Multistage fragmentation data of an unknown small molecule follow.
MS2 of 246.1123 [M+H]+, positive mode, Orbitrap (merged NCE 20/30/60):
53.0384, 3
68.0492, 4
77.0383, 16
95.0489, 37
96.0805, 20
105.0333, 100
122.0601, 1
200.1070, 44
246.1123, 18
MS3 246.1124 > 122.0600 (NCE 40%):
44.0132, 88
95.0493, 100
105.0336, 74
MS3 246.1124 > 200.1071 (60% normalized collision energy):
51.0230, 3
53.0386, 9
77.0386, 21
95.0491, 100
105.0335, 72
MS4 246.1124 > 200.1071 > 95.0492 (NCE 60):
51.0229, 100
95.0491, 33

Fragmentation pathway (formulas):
C14H16NO3+ -(C7H8O2)-> C7H8NO+
C14H16NO3+ -(CH2O2)-> C13H14NO+ -(C7H7N)-> C6H7O+
- From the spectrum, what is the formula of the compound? C14H15NO3
- Compound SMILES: O=C(O)C1C2CCC(C2)N1C(=O)c1ccccc1
